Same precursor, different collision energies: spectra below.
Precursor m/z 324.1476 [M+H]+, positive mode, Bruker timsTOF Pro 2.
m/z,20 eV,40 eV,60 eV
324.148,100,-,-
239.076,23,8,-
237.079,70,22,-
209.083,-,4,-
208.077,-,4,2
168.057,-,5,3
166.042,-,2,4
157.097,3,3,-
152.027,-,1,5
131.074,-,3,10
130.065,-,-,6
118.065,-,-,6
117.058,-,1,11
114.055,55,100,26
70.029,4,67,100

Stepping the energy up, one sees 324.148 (C16H23ClN3O2+) lose its lead to 70.029 (C3H4NO+).
1. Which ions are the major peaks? 237.079 C12H14ClN2O+, 117.058 C8H7N+, 114.055 C5H8NO2+, 70.029 C3H4NO+
2. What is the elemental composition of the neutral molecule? C16H22ClN3O2
3. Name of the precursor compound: 4-[4-(3-chloro-2-methylphenyl)piperazine-1-carbonyl]morpholine
4. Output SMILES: Cc1c(Cl)cccc1N1CCN(C(=O)N2CCOCC2)CC1
